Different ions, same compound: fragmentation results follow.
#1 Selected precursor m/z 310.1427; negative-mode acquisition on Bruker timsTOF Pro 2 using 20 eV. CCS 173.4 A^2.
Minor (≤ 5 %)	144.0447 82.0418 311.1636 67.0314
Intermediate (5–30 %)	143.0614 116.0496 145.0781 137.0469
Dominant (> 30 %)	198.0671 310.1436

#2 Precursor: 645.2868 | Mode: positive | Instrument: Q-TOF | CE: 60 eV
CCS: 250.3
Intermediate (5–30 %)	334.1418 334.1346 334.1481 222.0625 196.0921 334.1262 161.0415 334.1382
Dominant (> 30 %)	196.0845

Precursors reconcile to 311.1500 from 310.1427 as [M-H]-, 311.1488 from 645.2868 as [2M+Na]+.
FORMULA: C15H17N7O
FRAGMENTS: from the [M-H]- precursor, 198.0671 C11H8N3O-, 145.0781 C9H9N2-, 143.0614 C9H7N2-, 137.0469 C5H5N4O-, 116.0496 C8H6N-
SMILES: Cn1ncnc1CNC(=O)NCc1ccccc1-n1cccn1
